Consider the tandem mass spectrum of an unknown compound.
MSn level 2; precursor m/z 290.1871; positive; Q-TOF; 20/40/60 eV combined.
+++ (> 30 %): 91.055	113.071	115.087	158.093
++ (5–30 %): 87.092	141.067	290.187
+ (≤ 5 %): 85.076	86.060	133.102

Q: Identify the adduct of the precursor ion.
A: [M+H]+
Q: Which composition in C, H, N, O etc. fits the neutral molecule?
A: C16H23N3O2
Q: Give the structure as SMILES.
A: CCC(Cc1ccccc1)NC(=O)N1CCN(C)C(=O)C1
